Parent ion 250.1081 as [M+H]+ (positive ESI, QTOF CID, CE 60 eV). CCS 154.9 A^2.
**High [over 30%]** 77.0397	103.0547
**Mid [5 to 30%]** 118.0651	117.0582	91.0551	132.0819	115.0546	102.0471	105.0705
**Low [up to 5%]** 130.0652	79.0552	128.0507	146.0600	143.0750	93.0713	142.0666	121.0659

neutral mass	249.1001
precursor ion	C13H16NO4+
formula	C13H15NO4
groups	carboxylic acid, amide, alcohol, benzene ring
smiles	CC(O)(CNC(=O)C1Cc2ccccc21)C(=O)O
name	3-({bicyclo[4.2.0]octa-1,3,5-trien-7-yl}formamido)-2-hydroxy-2-methylpropanoic acid
